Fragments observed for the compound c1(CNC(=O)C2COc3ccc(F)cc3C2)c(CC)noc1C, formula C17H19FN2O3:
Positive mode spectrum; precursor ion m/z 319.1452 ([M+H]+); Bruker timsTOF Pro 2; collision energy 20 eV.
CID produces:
big peaks, >30%: 96.045	112.076 [C6H10NO+]	319.146 [C17H20FN2O3+]. mid-size peaks, 5-30%: 124.076 [C7H10NO+]. small peaks, <5%: 151.056 [C9H8FO+]	179.051 [C10H8FO2+]	290.119 [C16H17FNO3+].
CCS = 169.1
